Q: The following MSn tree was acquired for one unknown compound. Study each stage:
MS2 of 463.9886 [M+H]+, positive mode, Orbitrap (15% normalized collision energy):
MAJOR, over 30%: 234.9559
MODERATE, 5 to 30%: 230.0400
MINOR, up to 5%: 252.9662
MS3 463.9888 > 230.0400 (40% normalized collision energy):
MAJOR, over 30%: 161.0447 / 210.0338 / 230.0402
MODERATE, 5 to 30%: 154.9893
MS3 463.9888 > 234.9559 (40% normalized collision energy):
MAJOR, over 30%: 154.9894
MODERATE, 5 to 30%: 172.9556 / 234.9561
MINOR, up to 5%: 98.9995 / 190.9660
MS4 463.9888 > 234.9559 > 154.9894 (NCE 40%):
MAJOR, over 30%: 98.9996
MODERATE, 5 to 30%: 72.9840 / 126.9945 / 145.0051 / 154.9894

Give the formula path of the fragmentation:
C15H10ClF6NO5P+ -(C7H4ClO5P)-> C8H6F6N+
C15H10ClF6NO5P+ -(C8H5F6N)-> C7H5ClO5P+ -(HO3P)-> C7H4ClO2+
Formula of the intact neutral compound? C15H9ClF6NO5P. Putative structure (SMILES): O=C(Nc1cc(C(F)(F)F)cc(C(F)(F)F)c1)c1cc(Cl)ccc1OP(=O)(O)O.
